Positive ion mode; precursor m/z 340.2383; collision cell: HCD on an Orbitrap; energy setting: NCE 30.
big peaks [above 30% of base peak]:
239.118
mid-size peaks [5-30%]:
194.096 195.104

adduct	[M+H]+
neutral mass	339.2311
formula	C21H29N3O
name	disopyramide
smiles	CC(C)N(CCC(C(N)=O)(c1ccccc1)c1ccccn1)C(C)C
